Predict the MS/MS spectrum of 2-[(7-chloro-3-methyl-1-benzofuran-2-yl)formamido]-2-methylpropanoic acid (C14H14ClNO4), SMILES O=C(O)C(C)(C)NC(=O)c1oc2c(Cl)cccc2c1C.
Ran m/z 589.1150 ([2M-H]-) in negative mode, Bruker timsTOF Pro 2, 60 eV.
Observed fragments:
165.0119 (100) C9H6ClO-, 207.0584 (95), 294.0540 (79) C14H13ClNO4-, 250.0636 (54) C13H13ClNO2-, 167.0277 (29) C9H8ClO-, 214.0880 (25) C13H12NO2-
Collision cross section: 230.1
